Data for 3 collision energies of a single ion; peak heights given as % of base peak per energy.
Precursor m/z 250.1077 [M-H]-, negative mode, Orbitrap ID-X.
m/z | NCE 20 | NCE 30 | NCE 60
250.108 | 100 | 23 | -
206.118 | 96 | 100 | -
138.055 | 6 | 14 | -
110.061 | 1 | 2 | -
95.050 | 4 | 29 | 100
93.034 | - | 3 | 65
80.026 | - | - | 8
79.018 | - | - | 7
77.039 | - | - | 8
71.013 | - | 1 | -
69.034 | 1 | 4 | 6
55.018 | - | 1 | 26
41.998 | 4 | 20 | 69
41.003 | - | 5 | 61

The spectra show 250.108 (C13H16NO4-) as the strongest signal at low energy, with 95.050 (C6H7O-) taking its place at high energy.
1. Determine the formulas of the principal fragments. 206.118 C12H16NO2-; 138.055 C7H8NO2-; 95.050 C6H7O-; 93.034 C6H5O-; 55.018 C3H3O-; 41.998 CNO-; 41.003 C2HO-
2. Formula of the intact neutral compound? C13H17NO4
3. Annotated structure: Cc1cc(C)c(C(=O)N2CCC(C)(C(=O)O)C2)o1
